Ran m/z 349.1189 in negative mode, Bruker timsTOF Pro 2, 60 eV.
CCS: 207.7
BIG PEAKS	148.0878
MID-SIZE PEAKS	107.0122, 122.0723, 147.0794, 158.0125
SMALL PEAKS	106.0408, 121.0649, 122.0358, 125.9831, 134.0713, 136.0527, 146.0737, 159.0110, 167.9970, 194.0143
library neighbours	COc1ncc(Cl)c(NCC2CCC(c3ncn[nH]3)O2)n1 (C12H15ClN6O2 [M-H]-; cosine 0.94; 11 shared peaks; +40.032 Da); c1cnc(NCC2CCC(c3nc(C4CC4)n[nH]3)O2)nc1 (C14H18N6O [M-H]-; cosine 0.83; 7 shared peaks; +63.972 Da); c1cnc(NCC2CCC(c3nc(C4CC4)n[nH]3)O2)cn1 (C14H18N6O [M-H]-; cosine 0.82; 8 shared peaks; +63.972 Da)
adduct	[M-H]-
neutral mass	350.1258
formula	C15H19ClN6O2
smiles	COc1ncc(Cl)c(NCC2CCC(c3nc(C4CC4)n[nH]3)O2)n1
